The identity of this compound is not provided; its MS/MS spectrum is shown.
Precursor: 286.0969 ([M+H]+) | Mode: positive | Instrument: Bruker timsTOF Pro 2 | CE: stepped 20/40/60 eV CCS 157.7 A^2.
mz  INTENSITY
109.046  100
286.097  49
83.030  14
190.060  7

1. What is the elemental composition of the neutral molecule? C13H11F4N3
2. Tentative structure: Cc1cc(C(F)(F)F)nc(NCc2cccc(F)c2)n1
3. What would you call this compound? N-[(3-fluorophenyl)methyl]-4-methyl-6-(trifluoromethyl)pyrimidin-2-amine
